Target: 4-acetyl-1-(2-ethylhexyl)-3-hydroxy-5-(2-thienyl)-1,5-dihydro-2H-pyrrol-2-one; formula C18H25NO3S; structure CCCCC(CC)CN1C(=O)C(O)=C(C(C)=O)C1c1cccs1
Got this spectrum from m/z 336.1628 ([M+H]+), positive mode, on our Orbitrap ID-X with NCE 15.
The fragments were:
m/z (Th)	rel. int.
130.159	45
137.006	215
154.050	74
179.016	1000
207.011	53
224.165	191
252.159	675
294.152	445
336.163	360
